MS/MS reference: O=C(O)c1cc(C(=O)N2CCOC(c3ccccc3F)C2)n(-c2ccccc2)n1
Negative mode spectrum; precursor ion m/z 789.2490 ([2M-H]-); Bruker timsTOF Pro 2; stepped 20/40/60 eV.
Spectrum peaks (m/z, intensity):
350.1305|100  236.0868|2  212.0829|6  143.0615|5  119.0258|3
Ion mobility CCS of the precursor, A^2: 262.7
